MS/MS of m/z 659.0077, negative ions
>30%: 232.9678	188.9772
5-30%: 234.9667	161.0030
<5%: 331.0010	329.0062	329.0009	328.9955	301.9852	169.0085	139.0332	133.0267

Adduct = [2M-H]-
Neutral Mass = 330.0077
Formula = C12H11ClN2O5S
Groups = carboxylic acid, sulfonamide, benzene ring, aryl chloride
Smiles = Cc1oncc1NS(=O)(=O)c1cc(Cl)c(C)c(C(=O)O)c1
Instrument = Bruker timsTOF Pro 2
Collision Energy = 40 eV
Ccs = 229.7
